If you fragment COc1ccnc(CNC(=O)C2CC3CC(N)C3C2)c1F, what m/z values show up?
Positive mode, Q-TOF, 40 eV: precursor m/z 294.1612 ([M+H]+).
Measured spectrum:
158.062|7
157.078|60 = C7H10FN2O+
140.052|100 = C7H7FNO+
138.092|6
128.051|7 = C6H7FNO+
121.065|4
110.097|25 = C7H12N+
106.029|3
93.070|44 = C7H9+
91.055|33 = C7H7+
77.039|27 = C6H5+
CCS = 172.6
